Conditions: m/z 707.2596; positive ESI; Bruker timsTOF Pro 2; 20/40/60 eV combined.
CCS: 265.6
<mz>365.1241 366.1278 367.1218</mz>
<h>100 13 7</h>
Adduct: [2M+Na]+. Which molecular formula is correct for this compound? C16H23ClN2O4.
